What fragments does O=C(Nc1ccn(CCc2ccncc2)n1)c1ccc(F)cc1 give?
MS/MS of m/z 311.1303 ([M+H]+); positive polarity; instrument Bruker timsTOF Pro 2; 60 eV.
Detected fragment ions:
High, >30%: [106.065]
Mid, 5-30%: [95.030,77.038]
Low, <5%: [79.054,78.034]
CCS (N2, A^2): 238.2
